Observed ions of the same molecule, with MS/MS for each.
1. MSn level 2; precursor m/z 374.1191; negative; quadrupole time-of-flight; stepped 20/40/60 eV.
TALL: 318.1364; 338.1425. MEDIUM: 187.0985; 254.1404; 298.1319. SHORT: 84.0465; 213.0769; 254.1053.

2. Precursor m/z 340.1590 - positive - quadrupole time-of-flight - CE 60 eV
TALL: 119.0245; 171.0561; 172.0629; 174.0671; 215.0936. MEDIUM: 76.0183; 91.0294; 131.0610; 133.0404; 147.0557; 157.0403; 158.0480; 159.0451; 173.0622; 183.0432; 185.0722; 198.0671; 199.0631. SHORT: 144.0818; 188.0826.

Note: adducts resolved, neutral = 339.1497 from 374.1191 as [M+Cl]-; 339.1517 from 340.1590 as [M+H]+.
Chemical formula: C15H19F2N5O2. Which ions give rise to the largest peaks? from the [M+Cl]- precursor, 338.1425 C15H18F2N5O2-; 318.1364 C15H17FN5O2-; 298.1319 C15H16N5O2-; 254.1404 C14H16N5-; 187.0985 C10H11N4-. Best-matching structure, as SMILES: Cc1cc(C)n(-c2ccc(NC(=O)N(CCO)CC(F)F)cn2)n1. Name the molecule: 3-(2,2-difluoroethyl)-1-[6-(3,5-dimethyl-1H-pyrazol-1-yl)pyridin-3-yl]-3-(2-hydroxyethyl)urea.
